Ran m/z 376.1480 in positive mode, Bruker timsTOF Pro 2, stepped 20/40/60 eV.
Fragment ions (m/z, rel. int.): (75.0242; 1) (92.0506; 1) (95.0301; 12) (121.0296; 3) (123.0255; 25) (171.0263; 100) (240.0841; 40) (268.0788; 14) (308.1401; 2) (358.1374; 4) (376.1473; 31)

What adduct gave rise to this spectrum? [M+H]+. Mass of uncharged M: 375.1394. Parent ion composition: C19H20F2N3O3+. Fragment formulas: 358.1374 C19H18F2N3O2+; 268.0788 C13H12F2NO3+; 240.0841 C12H12F2NO2+; 171.0263 C8H5F2O2+. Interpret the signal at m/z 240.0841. C12H12F2NO2+. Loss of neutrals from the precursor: H2O (water) to 358.1374. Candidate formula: C19H19F2N3O3. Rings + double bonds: 11. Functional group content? amide, benzene ring, pyridine, pyrrolidine. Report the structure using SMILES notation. O=C(NCc1ccccn1)C1CCCN1C(=O)c1ccccc1OC(F)F.
